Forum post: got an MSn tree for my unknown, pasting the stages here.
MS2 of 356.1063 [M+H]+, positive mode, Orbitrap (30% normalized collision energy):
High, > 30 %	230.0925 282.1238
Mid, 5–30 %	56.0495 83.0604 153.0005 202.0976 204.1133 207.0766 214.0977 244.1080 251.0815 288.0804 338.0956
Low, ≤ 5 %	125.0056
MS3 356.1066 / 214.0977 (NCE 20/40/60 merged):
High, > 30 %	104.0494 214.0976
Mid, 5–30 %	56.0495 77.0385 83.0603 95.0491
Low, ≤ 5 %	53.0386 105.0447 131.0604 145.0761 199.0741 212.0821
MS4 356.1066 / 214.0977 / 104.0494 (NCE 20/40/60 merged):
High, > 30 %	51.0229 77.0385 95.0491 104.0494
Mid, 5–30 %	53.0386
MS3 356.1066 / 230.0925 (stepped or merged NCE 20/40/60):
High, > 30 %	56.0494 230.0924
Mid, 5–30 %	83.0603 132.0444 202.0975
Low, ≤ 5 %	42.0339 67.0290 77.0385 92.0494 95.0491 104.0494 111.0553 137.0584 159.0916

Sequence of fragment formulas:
C18H18N3O3S+, minus C6H6O2S gives C12H12N3O+
C18H18N3O3S+, minus C6H6OS gives C12H12N3O2+
Formula	C18H17N3O3S
Smiles	Cc1c(N2C(=O)CSC2c2ccco2)c(=O)n(-c2ccccc2)n1C
